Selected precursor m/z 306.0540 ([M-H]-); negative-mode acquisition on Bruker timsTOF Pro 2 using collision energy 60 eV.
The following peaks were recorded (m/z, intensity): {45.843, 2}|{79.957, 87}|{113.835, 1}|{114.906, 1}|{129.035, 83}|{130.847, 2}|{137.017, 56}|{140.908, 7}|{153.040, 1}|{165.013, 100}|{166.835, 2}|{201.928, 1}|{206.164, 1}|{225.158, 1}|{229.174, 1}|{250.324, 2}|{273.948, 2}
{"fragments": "165.013 C9H6ClO-, 137.017 C8H6Cl-, 129.035 C9H5O-", "formula": "C15H14ClNO4", "rdbe": "9", "groups": "carboxylic acid; amide; benzene ring; pyrrolidine; aryl chloride", "smiles": "O=C(O)C1CCN(C(=O)C2=Cc3cc(Cl)ccc3OC2)C1"}
